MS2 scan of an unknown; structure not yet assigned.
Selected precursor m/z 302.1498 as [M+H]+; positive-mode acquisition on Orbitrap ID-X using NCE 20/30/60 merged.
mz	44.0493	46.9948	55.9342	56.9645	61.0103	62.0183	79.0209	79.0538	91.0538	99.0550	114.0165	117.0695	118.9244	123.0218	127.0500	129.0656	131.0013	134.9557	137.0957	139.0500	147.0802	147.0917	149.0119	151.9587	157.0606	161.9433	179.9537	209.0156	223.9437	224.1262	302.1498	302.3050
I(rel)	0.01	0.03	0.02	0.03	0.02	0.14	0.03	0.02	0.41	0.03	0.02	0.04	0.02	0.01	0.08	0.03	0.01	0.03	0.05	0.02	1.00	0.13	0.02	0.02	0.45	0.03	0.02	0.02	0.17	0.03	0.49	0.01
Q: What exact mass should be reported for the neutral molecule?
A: 301.1426
Q: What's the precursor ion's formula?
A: C16H20N3O3+
Q: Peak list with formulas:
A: 147.0917 C9H11N2+; 147.0802 C10H11O+; 127.0500 C5H7N2O2+; 117.0695 C9H9+; 91.0538 C7H7+
Q: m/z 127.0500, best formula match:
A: C5H7N2O2+
Q: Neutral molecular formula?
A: C16H19N3O3
Q: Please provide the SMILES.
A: CCCc1ccc(C(=O)N2CC(N3C(=O)CNC3=O)C2)cc1
